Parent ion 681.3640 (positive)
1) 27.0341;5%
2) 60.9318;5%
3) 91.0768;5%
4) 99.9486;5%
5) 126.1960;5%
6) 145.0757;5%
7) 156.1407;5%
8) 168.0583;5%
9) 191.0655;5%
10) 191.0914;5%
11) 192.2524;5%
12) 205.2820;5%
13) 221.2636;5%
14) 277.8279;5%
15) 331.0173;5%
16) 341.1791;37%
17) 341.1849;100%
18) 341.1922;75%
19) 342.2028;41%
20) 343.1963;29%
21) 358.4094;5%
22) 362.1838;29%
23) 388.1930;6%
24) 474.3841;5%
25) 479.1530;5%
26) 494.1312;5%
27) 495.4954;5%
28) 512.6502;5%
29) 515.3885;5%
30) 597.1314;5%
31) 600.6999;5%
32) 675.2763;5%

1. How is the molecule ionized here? [2M+H]+
2. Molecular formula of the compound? C20H24N2O3
3. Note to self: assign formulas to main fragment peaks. 341.1849 C20H25N2O3+; 145.0757 C9H9N2+
4. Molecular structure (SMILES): Cc1cc(C)c2c(c1)CCN(C(=O)c1coc(C3CCOCC3)n1)C2
5. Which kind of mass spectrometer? Bruker timsTOF Pro 2
6. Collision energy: stepped 20/40/60 eV
7. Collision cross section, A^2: 249.4
